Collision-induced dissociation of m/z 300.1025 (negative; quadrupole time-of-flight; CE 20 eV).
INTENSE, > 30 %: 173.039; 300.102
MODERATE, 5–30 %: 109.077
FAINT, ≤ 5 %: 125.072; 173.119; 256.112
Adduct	[M-H]-
Formula	C12H19N3O4S
Rdbe	5
Groups	carboxylic acid; sulfonamide; pyrrolidine; imidazole
Smiles	CC1CCC(C(=O)O)N1S(=O)(=O)c1c[nH]c(C(C)C)n1
